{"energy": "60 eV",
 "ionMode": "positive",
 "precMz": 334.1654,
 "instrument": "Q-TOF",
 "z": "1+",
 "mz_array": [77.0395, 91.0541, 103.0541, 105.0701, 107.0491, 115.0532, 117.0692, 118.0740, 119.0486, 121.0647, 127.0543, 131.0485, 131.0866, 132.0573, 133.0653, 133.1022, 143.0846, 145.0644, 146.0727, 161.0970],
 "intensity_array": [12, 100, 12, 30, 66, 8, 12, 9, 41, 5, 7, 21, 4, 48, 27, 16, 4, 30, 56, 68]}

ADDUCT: [M+H]+
FORMULA: C18H23NO5
SMILES: CC1(C)CC(NC(=O)C2=CC(O)C(O)C(O)C2)c2ccccc2O1
